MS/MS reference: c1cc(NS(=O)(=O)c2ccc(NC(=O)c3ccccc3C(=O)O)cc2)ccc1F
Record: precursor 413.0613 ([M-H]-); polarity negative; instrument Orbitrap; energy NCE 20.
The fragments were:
MZ & rel_int & Annotation \\
172.9943 & 5 &  \\
265.0439 & 100 &  \\
369.0702 & 29 & C19H14FN2O3S- \\
413.0600 & 3 & C20H14FN2O5S- \\
